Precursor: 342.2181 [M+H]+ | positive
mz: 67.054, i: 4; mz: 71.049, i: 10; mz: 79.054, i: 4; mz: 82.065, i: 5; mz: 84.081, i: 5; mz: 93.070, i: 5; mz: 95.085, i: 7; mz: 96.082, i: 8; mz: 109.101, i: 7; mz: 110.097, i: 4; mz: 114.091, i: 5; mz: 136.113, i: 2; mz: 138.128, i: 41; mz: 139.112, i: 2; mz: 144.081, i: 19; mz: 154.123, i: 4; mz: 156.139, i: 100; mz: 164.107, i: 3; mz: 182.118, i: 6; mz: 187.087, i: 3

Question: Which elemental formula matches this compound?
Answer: C20H27N3O2
Question: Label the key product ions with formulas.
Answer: 182.118 C10H16NO2+; 156.139 C9H18NO+; 144.081 C10H10N+; 138.128 C9H16N+; 109.101 C8H13+; 96.082 C6H10N+; 95.085 C7H11+; 71.049 C4H7O+
Question: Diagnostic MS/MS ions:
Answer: 84.081 = tetrahydropyridinium (piperidine type)
Question: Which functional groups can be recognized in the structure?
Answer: urea; benzene ring; indole; piperidine
Question: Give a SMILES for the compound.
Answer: O=C(NCCc1cccc2[nH]ccc12)N1CCC(C2CCCO2)CC1
Question: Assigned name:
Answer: N-[2-(1H-indol-4-yl)ethyl]-4-(oxolan-2-yl)piperidine-1-carboxamide
Question: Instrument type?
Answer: Bruker timsTOF Pro 2
Question: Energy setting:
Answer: 40 eV
Question: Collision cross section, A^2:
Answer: 181.0
